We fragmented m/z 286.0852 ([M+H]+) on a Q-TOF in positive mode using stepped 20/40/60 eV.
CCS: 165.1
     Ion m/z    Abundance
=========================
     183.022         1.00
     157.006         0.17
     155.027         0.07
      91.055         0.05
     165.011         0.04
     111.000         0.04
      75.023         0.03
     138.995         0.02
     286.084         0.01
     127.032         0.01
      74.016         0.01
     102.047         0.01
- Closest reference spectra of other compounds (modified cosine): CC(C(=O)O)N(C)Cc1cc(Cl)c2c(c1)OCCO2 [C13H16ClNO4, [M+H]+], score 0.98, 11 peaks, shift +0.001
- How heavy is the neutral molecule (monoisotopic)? 285.0768
- Formula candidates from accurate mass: C9H17F2N3OS2 (-0.7 ppm), C11H21ClFNS2 (-3.1 ppm), C13H16ClNO4 (+4.0 ppm), C12H16NO5P (+4.6 ppm); 36 CHNOPSFCl formulas within 10 ppm
- Which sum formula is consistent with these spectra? C13H16ClNO4
- Exercise: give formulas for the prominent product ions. 183.022 C9H8ClO2+; 157.006 C7H6ClO2+; 155.027 C8H8ClO+
- Which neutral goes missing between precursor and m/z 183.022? C4H9NO2
- Which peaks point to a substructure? 91.055 = benzyl/tropylium
- Elucidated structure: CN(CCC(=O)O)Cc1cc(Cl)c2c(c1)OCCO2
